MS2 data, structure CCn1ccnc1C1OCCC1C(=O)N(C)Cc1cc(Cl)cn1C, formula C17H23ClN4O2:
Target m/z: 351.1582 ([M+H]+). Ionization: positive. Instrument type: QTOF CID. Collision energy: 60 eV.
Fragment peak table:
128.0266 100 C6H7ClN+
127.0188 11
111.9956 2 C5H3ClN+
93.0576 12 C6H7N+
92.0499 3 C6H6N+
87.0004 6
Ion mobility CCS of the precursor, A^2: 176.5
